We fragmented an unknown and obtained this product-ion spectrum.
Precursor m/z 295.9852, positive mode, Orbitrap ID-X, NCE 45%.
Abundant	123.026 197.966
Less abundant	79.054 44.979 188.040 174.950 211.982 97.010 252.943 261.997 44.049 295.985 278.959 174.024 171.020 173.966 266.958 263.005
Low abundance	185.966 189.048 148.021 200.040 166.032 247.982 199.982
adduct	[M+H-H2O]+
formula	C11H12BrN3OS
groups	alcohol; aniline nitrogen; thiophene; pyrimidine; aryl bromide
smiles	CC(O)(CNc1ncc(Br)cn1)c1cccs1
